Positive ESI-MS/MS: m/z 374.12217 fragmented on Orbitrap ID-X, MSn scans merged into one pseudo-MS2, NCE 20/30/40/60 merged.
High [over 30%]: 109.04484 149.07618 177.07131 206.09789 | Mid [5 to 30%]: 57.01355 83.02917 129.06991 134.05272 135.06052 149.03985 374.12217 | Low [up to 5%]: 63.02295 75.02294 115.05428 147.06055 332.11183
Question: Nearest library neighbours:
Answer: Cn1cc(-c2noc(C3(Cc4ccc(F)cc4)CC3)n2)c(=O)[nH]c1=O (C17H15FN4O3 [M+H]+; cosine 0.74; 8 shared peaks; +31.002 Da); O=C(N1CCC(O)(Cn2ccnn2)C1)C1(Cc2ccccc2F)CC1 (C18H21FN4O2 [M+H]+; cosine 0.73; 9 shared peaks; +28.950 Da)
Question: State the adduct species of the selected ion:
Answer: [M+H]+
Question: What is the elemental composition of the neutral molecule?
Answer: C20H20FNO3S
Question: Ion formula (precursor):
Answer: C20H21FNO3S+
Question: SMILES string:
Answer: CC(=O)Oc1cc2c(s1)CCN(C(C(=O)C1CC1)c1ccccc1F)C2
Question: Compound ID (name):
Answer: Prasugrel
